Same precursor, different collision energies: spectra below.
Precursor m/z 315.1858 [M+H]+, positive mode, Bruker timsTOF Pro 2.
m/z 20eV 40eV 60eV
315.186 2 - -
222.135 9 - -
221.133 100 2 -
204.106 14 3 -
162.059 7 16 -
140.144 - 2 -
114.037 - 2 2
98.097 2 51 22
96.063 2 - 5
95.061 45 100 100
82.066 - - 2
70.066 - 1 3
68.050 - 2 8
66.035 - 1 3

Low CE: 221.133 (C9H21N2O2S+) most intense. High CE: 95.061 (C5H7N2+) most intense.
{"fragments": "221.133 C9H21N2O2S+, 204.106 C9H18NO2S+, 162.059 C6H12NO2S+, 98.097 C6H12N+, 95.061 C5H7N2+", "formula": "C14H26N4O2S", "smiles": "Cc1n[nH]cc1CNC1CCN(S(=O)(=O)C(C)C)CC1C", "name": "3-methyl-N-[(3-methyl-1H-pyrazol-4-yl)methyl]-1-(propane-2-sulfonyl)piperidin-4-amine"}
